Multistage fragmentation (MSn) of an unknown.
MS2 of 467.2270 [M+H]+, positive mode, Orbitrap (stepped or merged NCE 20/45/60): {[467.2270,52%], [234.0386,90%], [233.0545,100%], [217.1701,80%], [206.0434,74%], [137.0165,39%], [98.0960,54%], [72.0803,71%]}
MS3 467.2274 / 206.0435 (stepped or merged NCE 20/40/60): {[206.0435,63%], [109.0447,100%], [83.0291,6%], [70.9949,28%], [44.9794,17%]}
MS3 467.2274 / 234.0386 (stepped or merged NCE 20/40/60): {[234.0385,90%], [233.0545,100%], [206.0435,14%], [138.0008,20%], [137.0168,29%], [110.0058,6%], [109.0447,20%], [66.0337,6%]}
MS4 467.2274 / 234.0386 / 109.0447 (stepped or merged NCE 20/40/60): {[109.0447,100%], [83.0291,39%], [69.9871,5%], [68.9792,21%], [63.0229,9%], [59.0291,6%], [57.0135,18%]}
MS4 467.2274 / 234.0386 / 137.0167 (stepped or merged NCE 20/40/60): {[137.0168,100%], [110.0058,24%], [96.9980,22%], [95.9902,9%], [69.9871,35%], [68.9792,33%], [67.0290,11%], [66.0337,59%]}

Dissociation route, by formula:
C26H32FN4OS+, minus C15H23N3O gives C11H9FNS+
C26H32FN4OS+, minus C14H23N3 gives C12H9FNOS+, minus C5H3NOS gives C7H6F+
FORMULA: C26H31FN4OS
SMILES: O=C(Cc1csc(Cc2ccc(F)cc2)n1)NCCCCN1CCN(c2ccccc2)CC1
